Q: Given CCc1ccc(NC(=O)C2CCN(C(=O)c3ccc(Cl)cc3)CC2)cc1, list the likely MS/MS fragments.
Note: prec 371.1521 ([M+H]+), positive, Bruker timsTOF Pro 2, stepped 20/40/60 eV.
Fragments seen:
{"peaks": [[138.9959, 100], [111.0005, 31], [250.0638, 30], [371.1528, 29], [222.0689, 27], [172.1133, 4], [75.0235, 2]]}
CCS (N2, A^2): 196.0
